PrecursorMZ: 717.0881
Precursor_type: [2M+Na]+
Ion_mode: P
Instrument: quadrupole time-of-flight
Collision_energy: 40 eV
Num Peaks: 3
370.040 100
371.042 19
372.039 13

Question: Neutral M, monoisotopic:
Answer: 347.0497
Question: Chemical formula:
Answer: C13H17NO6S2
